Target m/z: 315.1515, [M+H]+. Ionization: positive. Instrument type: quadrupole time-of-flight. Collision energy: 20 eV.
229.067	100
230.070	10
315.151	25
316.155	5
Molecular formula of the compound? C18H19FN2O2. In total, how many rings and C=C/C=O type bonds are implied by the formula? 10. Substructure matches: amide, methoxy, primary amine, benzene ring, pyrrolidine, aryl fluoride. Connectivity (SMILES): c1cc(OC)ccc1-c1ccc(C(=O)N2CCC(N)C2)c(F)c1.
